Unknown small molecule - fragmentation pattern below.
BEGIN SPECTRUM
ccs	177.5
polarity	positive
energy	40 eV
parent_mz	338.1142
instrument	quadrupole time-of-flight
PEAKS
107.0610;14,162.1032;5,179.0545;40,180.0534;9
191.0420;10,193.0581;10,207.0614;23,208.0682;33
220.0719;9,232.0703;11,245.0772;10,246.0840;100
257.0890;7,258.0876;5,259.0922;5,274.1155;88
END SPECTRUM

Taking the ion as [M+H]+, the neutral mass is 338.1142 - 1.0073 = 337.1069 Da.
Mass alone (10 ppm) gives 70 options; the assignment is C16H17F2N3OS, error +2.6 ppm, RDBE 9.
Peak-by-peak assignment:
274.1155 C15H14F2N3+, loss of CH4OS
246.0840 C13H10F2N3+, loss of C3H8OS
208.0682 C10H8F2N3+, loss of C6H10OS
193.0581 C10H7F2N2+, loss of C6H11NOS
191.0420 C10H5F2N2+, loss of C6H13NOS
Which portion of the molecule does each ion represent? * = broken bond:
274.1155 *C1(CNc2ccc(-c3c(F)cccc3F)nn2)CCC1
208.0682 *Nc1ccc(-c2c(F)cccc2F)nn1
193.0581 *c1ccc(-c2c(F)cccc2F)nn1
191.0420 *c1ccc(-c2c(F)cccc2F)nn1
Best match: CS(=O)C1(CNc2ccc(-c3c(F)cccc3F)nn2)CCC1 [C16H17F2N3OS]
